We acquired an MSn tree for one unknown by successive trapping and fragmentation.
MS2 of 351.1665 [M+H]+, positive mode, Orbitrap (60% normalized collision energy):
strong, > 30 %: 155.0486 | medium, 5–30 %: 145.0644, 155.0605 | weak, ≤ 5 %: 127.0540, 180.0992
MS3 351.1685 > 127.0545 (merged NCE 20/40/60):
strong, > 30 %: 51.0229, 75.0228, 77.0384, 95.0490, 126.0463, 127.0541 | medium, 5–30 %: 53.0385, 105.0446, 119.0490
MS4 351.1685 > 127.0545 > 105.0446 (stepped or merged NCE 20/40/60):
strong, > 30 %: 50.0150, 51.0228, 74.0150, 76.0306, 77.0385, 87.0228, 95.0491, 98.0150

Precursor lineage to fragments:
C19H22F3N2O+ -(C9H15F3N2O)-> C10H7+
Which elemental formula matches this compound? C19H21F3N2O. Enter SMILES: O=C(NCC1CCN(CC(F)(F)F)CC1)c1cccc2ccccc12. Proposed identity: N-{[1-(2,2,2-trifluoroethyl)piperidin-4-yl]methyl}naphthalene-1-carboxamide.
